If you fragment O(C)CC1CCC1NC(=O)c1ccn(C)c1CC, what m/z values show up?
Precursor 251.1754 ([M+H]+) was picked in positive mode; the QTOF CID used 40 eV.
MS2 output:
abundant (> 30 %): 136.0762 [C8H10NO+] | less abundant (5–30 %): 93.0580 [C6H7N+], 108.0813 [C7H10N+], 121.0526 [C7H7NO+]
CCS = 157.6
